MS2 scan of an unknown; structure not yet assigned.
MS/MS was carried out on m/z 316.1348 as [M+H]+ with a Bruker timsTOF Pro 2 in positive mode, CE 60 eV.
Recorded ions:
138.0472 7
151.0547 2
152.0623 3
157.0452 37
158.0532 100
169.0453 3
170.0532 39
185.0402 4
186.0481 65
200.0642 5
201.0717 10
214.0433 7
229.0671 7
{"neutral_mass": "315.1271", "precursor_ion": "C18H19FNO3+", "fragments": "186.0481 C12H7FO+, 170.0532 C12H7F+, 158.0532 C11H7F+", "formula": "C18H18FNO3", "rdbe": "10", "groups": "amide; methoxy; benzene ring; morpholine; aryl fluoride", "smiles": "COc1ccc(-c2ccc(C(=O)N3CCOCC3)c(F)c2)cc1"}
